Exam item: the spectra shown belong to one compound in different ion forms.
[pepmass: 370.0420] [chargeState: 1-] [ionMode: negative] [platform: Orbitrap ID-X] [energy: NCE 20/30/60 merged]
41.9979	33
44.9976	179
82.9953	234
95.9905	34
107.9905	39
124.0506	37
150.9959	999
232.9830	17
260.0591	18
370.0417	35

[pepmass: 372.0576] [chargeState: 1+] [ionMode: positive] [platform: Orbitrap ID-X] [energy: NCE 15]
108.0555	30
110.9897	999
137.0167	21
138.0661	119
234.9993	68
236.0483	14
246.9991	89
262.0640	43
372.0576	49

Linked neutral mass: 371.0493 from 370.0420 as [M-H]-, 371.0503 from 372.0576 as [M+H]+
Molecular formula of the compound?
C16H13N5O2S2
Which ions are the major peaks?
from the [M+H]+ precursor, 246.9991 C11H7N2OS2+, 234.9993 C10H7N2OS2+, 138.0661 C6H8N3O+
Molecular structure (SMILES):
Cn1nccc1C(=O)NCc1ccc(-c2nc(-c3cccs3)no2)s1
So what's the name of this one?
1-METHYL-N-({5-[3-(THIOPHEN-2-YL)-1,2,4-OXADIAZOL-5-YL]THIOPHEN-2-YL}METHYL)-1H-PYRAZOLE-5-CARBOXAMIDE
